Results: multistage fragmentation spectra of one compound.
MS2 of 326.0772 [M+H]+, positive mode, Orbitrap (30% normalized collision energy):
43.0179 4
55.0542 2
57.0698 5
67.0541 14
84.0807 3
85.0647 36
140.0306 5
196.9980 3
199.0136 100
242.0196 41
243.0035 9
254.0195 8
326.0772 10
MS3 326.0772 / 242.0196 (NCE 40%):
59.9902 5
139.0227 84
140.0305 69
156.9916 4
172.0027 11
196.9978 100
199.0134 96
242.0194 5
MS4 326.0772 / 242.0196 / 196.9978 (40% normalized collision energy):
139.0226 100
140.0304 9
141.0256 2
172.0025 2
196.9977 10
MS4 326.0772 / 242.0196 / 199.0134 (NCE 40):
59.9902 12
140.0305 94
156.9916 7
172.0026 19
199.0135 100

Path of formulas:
C14H14F2N3O2S+, minus C5H8O gives C9H6F2N3OS+, minus CH3NO gives C8H3F2N2S+
C14H14F2N3O2S+, minus C5H8O gives C9H6F2N3OS+, minus CHNO gives C8H5F2N2S+
1. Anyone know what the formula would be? C14H13F2N3O2S
2. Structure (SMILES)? c1cc(F)c(-c2nnc(C(=O)NCC3CCCO3)s2)c(F)c1
